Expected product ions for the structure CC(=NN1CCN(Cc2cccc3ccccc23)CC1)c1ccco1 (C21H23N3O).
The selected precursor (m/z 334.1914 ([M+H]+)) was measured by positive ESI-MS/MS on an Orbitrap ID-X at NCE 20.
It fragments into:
#M/Z	int	annotation
334.1908	35	C21H24N3O+
226.1463	3	C15H18N2+
225.1388	100	C15H17N2+
192.1131	3	C10H14N3O+
184.1123	3	C13H14N+
182.0966	4	C13H12N+
168.0809	5	C12H10N+
141.0698	65	C11H9+
110.0599	4	C6H8NO+
85.0759	3	C4H9N2+
83.0602	2	C4H7N2+
72.0806	6	C4H10N+
